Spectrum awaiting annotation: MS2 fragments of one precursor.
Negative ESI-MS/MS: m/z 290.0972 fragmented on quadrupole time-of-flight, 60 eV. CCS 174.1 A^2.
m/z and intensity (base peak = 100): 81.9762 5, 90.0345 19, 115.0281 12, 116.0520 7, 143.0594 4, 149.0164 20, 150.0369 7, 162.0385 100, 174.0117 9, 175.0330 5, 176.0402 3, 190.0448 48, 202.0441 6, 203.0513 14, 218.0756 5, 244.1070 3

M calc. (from [M-H]-): 290.0972 + 1.0073 = 291.1045 Da
Within 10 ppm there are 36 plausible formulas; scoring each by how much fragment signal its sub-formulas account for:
C14H17N3O2S +1.1 ppm, 100%
C12H22NO3PS -4.6 ppm, 92%
C12H16F3N3S +9.5 ppm, 94%
We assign C14H17N3O2S, which fits the MS/MS peaks best (+1.1 ppm; RDBE = 8).
Proposed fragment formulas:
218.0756 C11H12N3S-, loss of C3H4O2
202.0441 C10H8N3S-, loss of C4H8O2
190.0448 C9H8N3S-, loss of C5H8O2
176.0402 C9H8N2S-, loss of C5H8NO2
175.0330 C9H7N2S-, loss of C5H9NO2
174.0117 C8H4N3S-, loss of C6H12O2
149.0164 C7H5N2S-, loss of C7H11NO2
So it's Cc1nc(NC(C)C(=O)O)c2c3c(sc2n1)CCCC3, which fits C14H17N3O2S.
